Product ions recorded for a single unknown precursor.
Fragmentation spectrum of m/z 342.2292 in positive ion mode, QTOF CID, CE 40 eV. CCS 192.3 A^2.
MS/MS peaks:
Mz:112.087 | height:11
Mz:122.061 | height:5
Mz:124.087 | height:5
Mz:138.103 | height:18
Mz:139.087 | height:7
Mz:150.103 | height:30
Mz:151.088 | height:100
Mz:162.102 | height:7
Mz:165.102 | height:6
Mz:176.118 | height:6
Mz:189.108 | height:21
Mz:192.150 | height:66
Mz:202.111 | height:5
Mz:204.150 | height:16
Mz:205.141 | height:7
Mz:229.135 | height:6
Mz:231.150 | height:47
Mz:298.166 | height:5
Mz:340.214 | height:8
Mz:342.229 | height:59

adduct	[M+H]+
formula	C19H27N5O
groups	alcohol, pyridine, pyrrolidine
smiles	c1c(CO)cc(N2CC(c3nc(C(C)C)n[nH]3)C(C3CC3)C2)nc1C
